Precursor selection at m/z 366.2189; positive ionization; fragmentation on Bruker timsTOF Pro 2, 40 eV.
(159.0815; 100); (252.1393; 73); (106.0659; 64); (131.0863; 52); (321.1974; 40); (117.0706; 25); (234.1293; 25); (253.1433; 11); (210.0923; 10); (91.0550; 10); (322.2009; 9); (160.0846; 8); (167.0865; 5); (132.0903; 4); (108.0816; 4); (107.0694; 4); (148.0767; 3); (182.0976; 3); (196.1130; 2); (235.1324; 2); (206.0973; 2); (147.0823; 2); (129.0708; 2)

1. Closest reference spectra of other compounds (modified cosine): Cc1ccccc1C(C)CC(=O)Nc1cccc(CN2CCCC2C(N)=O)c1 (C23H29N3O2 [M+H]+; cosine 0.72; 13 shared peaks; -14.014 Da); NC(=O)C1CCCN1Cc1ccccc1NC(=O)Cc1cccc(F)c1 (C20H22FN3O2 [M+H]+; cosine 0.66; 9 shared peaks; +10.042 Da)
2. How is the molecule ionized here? [M+H]+
3. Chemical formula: C22H27N3O2
4. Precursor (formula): C22H28N3O2+
5. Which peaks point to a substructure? 91.0550 = benzyl/tropylium
6. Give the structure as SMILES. NC(=O)C1CCCN1Cc1cccc(NC(=O)CCCc2ccccc2)c1
